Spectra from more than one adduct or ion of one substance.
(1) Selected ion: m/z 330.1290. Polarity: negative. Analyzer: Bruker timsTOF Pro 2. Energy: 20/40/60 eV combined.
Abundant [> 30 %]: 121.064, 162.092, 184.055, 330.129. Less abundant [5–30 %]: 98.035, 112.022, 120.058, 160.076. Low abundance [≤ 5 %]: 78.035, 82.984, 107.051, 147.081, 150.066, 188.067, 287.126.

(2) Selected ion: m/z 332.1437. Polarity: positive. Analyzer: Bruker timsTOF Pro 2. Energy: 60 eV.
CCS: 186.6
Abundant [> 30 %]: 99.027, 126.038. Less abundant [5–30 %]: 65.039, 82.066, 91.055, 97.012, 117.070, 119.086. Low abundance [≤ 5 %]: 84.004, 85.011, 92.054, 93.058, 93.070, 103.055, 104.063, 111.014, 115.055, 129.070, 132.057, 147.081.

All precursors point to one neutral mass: 331.1363 from 330.1290 as [M-H]-; 331.1364 from 332.1437 as [M+H]+.
{"formula": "C17H21N3O2S", "fragments": "from the [M+H]+ precursor, 126.038 C6H8NS+, 119.086 C9H11+, 97.012 C5H5S+, 91.055 C7H7+, 65.039 C5H5+", "smiles": "CCc1cnc(CNC(=O)NC2COc3c(C)cccc3C2)s1", "name": "3-[(5-ethyl-1,3-thiazol-2-yl)methyl]-1-(8-methyl-3,4-dihydro-2H-1-benzopyran-3-yl)urea"}
